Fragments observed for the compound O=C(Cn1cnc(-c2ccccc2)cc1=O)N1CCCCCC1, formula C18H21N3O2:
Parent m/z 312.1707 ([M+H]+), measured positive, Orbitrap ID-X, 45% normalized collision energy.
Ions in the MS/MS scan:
1) (312.171,0.171) [C18H22N3O2+]
2) (213.103,0.037)
3) (213.066,0.151) [C12H9N2O2+]
4) (203.081,0.126) [C11H11N2O2+]
5) (185.071,0.054) [C11H9N2O+]
6) (165.055,0.030)
7) (158.060,0.023)
8) (146.060,0.054)
9) (140.107,0.095) [C8H14NO+]
10) (112.112,0.178) [C7H14N+]
11) (105.045,0.067)
12) (105.033,0.290)
13) (100.112,0.056) [C6H14N+]
14) (98.096,1.000) [C6H12N+]
15) (95.049,0.025) [C6H7O+]
16) (58.065,0.027) [C3H8N+]
17) (55.018,0.140) [C3H3O+]
18) (44.049,0.034) [C2H6N+]
